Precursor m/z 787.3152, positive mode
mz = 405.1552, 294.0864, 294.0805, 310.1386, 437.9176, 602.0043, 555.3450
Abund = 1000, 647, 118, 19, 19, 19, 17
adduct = [2M+Na]+
neutral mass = 382.1641
formula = C20H22N4O4
fragments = 294.0864 C16H12N3O3+
smiles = Cc1ncc(C(=O)Nc2cccc(C(=O)N3CCCCC3C(=O)O)c2)c(C)n1
instrument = Bruker timsTOF Pro 2
collision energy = 40 eV
ccs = 274.7
